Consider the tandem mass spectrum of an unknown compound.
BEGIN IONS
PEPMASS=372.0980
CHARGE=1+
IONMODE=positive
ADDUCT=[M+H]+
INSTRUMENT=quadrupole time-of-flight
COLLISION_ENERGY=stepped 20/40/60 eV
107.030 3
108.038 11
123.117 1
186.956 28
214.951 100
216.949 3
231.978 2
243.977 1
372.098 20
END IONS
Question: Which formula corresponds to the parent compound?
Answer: C17H23BrFNO2
Question: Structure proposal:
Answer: Cc1ccc(F)c(Br)c1C(=O)NCC(C)(C)C1CCOCC1
